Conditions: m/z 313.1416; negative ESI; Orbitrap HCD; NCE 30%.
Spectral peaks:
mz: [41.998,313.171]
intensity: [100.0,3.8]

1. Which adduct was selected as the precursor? [M-H]-
2. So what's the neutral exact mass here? 314.1491
3. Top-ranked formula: C15H18N6O2
4. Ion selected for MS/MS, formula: C15H17N6O2-
5. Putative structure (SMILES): NC(=O)c1ccc(C(=O)N2CCCC(Cn3ccnn3)C2)nc1
